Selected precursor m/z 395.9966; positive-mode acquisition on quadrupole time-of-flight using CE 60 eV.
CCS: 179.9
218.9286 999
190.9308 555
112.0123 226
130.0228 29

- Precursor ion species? [M+H]+
- neutral_monoisotopic_mass: 394.9881
- Candidate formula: C16H9BrF3N3O
- Precursor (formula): C16H10BrF3N3O+
- Groups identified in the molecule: amide; benzene ring; pyrazole; aryl fluoride; aryl bromide
- SMILES: O=C(Nc1cnn(-c2ccccc2F)c1)c1cc(F)c(F)cc1Br
